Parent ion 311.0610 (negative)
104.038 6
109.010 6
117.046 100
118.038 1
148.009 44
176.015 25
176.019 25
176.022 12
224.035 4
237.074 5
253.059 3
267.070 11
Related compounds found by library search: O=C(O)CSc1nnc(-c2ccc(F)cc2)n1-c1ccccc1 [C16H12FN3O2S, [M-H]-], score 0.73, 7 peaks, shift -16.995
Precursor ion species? [M-H]-
Calc. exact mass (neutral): 312.0681
Formulas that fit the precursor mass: C7H14ClFN8OS (-0.3 ppm), C8H17F4N2O2PS (-0.6 ppm), C15H12N4O2S (+0.6 ppm), C10H15F2N2O5P (-1.2 ppm); 72 CHNOPSFCl formulas within 10 ppm
Best-fit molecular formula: C15H12N4O2S
Which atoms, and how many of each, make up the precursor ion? C15H11N4O2S-
What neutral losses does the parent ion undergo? CO2 (carbon dioxide) to 267.070
What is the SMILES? O=C(O)CSc1nnc(-c2ccncc2)n1-c1ccccc1
MS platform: Bruker timsTOF Pro 2
CE: stepped 20/40/60 eV
Collision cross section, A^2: 173.7
